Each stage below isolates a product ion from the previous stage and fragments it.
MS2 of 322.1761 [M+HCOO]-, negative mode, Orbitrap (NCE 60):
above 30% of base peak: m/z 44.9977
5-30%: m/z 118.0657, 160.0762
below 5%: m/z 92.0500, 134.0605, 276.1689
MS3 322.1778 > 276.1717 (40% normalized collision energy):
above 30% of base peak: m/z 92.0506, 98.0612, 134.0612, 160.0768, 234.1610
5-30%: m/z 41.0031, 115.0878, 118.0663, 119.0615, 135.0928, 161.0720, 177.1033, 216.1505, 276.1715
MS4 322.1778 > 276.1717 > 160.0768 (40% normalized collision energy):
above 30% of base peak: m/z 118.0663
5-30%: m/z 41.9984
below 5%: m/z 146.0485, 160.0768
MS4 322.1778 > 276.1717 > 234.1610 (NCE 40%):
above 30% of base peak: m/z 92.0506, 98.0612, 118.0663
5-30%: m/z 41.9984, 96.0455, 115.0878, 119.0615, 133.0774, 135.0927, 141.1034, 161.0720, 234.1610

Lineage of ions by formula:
C16H24N3O4- -(CH2O2)-> C15H22N3O2- -(C5H12N2O)-> C10H10NO-
C16H24N3O4- -(CH2O2)-> C15H22N3O2- -(C2H2O)-> C13H20N3O-
{"formula": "C15H23N3O2", "smiles": "C(CCNC)C(=O)NC(C)c1cccc(NC(C)=O)c1"}
